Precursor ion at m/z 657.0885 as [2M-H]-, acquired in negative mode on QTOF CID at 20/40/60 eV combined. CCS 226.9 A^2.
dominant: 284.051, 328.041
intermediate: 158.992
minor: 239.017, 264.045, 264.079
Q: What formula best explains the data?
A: C12H12FN3O5S
Q: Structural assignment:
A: C(CO)n1cc(NS(=O)(=O)c2ccc(C(=O)O)c(F)c2)cn1
Q: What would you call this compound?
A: 2-fluoro-4-{[1-(2-hydroxyethyl)-1H-pyrazol-4-yl]sulfamoyl}benzoic acid
